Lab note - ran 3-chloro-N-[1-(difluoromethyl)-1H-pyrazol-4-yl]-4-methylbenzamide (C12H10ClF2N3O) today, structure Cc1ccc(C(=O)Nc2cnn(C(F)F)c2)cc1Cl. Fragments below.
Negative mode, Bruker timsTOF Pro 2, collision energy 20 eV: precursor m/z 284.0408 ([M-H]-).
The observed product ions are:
mz:92.0260; I:19; assignment:C4H2N3- / mz:138.0109; I:3; assignment:C5HFN3O- / mz:217.0177; I:50; assignment:C11H6ClN2O- / mz:237.0232; I:5; assignment:C11H7ClFN2O- / mz:244.0289; I:22; assignment:C12H7ClN3O- / mz:264.0352; I:41; assignment:C12H8ClFN3O- / mz:284.0412; I:100; assignment:C12H9ClF2N3O-
Collision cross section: 161.1
